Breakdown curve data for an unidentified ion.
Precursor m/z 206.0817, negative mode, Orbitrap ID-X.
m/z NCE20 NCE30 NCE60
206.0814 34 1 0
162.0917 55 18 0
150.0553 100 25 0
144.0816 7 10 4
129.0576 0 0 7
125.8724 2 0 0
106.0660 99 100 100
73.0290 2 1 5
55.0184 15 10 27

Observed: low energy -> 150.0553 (C8H8NO2-) base peak; high energy -> 106.0660 (C7H8N-) base peak.
adduct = [M-H]-
fragments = 162.0917 C10H12NO-; 150.0553 C8H8NO2-; 144.0816 C10H10N-; 106.0660 C7H8N-; 55.0184 C3H3O-
formula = C11H13NO3
smiles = CCC(=O)Nc1c(C)cccc1C(=O)O
